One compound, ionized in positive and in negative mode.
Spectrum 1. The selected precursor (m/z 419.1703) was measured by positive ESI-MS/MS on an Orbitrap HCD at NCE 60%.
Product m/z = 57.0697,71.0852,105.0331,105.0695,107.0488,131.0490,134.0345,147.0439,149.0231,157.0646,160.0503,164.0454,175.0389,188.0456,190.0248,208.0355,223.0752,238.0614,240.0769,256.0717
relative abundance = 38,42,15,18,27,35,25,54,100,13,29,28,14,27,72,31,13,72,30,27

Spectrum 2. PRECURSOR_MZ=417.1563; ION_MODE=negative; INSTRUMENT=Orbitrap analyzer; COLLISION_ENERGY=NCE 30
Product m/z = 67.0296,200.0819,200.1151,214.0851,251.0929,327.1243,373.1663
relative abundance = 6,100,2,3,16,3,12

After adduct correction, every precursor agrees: 418.1630 from 419.1703 as [M+H]+, 418.1636 from 417.1563 as [M-H]-.
FORMULA: C23H22N4O4
FRAGMENTS: from the [M-H]- precursor, 373.1663 C22H21N4O2-; 327.1243 C20H15N4O-; 251.0929 C14H11N4O-; 200.0819 C11H10N3O-; 67.0296 C3H3N2-
SMILES: N1C(C(=O)O)=CC(c2ccccc2OCC)n2ncc(C(=O)Nc3cccc(C)c3)c21
